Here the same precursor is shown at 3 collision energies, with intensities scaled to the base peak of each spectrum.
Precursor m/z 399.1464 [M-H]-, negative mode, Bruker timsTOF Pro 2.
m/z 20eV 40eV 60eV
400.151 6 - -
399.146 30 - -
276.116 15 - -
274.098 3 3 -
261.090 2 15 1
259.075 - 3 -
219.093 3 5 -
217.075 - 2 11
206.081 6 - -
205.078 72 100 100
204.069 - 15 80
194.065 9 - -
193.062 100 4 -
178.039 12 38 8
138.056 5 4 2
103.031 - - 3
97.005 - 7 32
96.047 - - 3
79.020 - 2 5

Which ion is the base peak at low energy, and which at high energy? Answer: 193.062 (C9H9N2O3-) and 205.078 (C14H9N2-), respectively.
Which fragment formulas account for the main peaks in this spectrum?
276.116 C17H14N3O-, 217.075 C15H9N2-, 205.078 C14H9N2-, 204.069 C14H8N2-, 193.062 C9H9N2O3-, 178.039 C8H6N2O3-
Suggest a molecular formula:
C23H20N4O3
Tentative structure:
c1(C(=O)N(C)CC(=O)NCc2ccco2)cc(-c2cccnc2)nc2ccccc12
What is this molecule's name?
N-[(furan-2-yl)methyl]-2-{N-methyl-1-[2-(pyridin-3-yl)quinolin-4-yl]formamido}acetamide
